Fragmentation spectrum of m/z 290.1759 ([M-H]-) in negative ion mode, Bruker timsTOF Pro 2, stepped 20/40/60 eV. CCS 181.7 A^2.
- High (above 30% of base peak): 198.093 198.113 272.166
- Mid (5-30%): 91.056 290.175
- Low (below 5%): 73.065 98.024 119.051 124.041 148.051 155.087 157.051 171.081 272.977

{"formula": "C17H25NO3", "smiles": "CC(C)(C)OC1CC(NC(=O)C(O)Cc2ccccc2)C1"}
